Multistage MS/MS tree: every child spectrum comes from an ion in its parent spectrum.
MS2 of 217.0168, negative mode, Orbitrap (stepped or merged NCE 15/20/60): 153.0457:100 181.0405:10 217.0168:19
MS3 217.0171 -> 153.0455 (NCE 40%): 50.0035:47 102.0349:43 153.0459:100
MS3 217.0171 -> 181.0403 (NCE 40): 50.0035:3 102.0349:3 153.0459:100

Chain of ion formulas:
C11H6ClN2O- -(CHClO)-> C10H5N2-
C11H6ClN2O- -(ClH)-> C11H5N2O-
Question: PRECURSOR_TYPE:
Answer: [M-H]-
Question: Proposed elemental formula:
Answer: C11H7ClN2O
Question: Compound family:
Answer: Indoles and derivatives / Indoles
Question: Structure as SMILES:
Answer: Clc1ncoc1-c1c[nH]c2ccccc12
Question: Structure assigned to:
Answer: Streptochlorin
